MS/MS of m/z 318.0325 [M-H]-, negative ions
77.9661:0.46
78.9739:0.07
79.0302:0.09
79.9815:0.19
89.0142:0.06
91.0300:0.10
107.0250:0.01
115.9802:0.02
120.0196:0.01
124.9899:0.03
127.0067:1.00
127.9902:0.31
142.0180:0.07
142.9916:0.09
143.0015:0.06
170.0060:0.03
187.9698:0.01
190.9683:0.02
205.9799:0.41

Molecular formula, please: C11H14ClN3O4S. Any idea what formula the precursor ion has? C11H13ClN3O4S-. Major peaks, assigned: 205.9799 C5H5ClN3O2S-, 127.0067 C5H4ClN2-, 91.0300 C5H3N2-, 89.0142 C5HN2-, 79.9815 H2NO2S-, 78.9739 HNO2S-, 77.9661 NO2S-. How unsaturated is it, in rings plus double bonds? 6. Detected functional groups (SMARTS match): carboxylic acid, sulfonamide, pyridine, aryl chloride. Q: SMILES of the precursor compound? CC(NS(=O)(=O)c1cc(Cl)cnc1N)(C(=O)O)C1CC1. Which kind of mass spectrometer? Bruker timsTOF Pro 2. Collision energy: 60 eV. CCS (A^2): 162.8.
